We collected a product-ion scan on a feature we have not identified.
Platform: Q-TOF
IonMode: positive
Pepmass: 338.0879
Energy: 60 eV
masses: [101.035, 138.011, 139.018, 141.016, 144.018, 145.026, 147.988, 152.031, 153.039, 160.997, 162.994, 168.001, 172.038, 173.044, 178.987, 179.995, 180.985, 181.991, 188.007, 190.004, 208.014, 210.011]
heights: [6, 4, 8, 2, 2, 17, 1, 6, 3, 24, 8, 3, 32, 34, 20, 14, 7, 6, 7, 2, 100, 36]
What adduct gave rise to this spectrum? [M+H]+
Composition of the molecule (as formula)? C13H15ClF3N3O2
Proposed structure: C(C)(C)NC(=O)NC(=O)CNc1ccc(Cl)c(C(F)(F)F)c1
